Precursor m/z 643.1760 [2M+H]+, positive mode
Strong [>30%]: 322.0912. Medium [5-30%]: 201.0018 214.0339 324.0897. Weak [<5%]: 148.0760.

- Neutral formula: C16H16FNO3S
- Peak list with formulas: 322.0912 C16H17FNO3S+; 201.0018 C8H6FO3S+
- Compound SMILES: Cc1cccc(N(C)C(=O)c2cc(S(C)(=O)=O)ccc2F)c1
- Which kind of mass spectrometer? Bruker timsTOF Pro 2
- Energy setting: stepped 20/40/60 eV
- Collision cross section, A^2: 232.3
